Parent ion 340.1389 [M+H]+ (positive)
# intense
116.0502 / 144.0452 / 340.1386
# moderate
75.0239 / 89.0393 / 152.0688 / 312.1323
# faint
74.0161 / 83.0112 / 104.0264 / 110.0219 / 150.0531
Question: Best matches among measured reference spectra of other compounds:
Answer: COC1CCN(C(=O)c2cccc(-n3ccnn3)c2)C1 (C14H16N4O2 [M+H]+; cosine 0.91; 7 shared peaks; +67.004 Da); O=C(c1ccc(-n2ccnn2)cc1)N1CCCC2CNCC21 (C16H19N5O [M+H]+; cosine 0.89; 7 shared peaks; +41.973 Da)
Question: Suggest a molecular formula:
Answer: C15H16F3N5O
Question: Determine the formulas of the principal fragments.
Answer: 152.0688 C6H9F3N+; 144.0452 C9H6NO+; 110.0219 C3H3F3N+
Question: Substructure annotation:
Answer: amide; tertiary amine; benzene ring; pyrrolidine; trifluoromethyl
Question: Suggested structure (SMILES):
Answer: c1cn(-c2cccc(C(=O)NC3CCN(CC(F)(F)F)C3)c2)nn1
Question: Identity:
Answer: 3-(1H-1,2,3-triazol-1-yl)-N-[1-(2,2,2-trifluoroethyl)pyrrolidin-3-yl]benzamide
Question: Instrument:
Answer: Bruker timsTOF Pro 2
Question: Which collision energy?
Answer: 20/40/60 eV combined
Question: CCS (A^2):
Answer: 180.3
